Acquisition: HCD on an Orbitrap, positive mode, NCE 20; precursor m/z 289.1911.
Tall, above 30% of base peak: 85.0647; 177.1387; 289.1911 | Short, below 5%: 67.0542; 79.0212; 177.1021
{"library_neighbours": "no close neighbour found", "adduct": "[M+H]+", "formula": "C17H24N2O2", "fragments": "177.1387 C11H17N2+, 85.0647 C5H9O+", "rdbe": "7", "smiles": "O=C(C1CCCCO1)N1CCC(Cc2cccnc2)CC1"}
